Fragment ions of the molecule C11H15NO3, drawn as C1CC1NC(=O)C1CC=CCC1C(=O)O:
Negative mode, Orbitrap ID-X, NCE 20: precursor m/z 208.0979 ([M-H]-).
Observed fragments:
|| m/z || rel. int. (%) || Ion ||
|| 137.097 || 2 || C9H13O- ||
|| 160.076 || 2 || C10H10NO- ||
|| 162.092 || 7 || C10H12NO- ||
|| 164.108 || 19 || C10H14NO- ||
|| 190.087 || 100 || C11H12NO2- ||
|| 208.097 || 32 || C11H14NO3- ||
